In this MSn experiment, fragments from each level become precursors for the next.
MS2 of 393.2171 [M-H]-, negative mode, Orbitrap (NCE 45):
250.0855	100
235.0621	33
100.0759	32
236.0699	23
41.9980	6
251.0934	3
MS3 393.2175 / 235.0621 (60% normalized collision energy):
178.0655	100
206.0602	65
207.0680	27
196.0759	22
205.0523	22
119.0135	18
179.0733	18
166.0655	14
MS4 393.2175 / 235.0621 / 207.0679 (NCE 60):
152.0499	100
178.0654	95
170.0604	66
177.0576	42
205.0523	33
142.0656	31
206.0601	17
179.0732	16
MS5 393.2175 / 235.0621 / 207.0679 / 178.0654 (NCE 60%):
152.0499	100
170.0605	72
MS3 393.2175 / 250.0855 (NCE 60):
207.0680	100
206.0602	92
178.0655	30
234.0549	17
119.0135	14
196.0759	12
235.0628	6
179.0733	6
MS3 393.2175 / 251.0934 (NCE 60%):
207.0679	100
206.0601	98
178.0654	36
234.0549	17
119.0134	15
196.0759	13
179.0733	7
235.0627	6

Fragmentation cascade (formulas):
C24H29N2O3-, minus C8H17NO gives C16H12NO2-
C24H29N2O3-, minus C8H16NO gives C16H13NO2-
Q: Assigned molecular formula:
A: C24H30N2O3
Q: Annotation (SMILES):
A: CCOc1ccc(C(CNC(=O)CC(C)C)c2c[nH]c3ccccc23)cc1OC
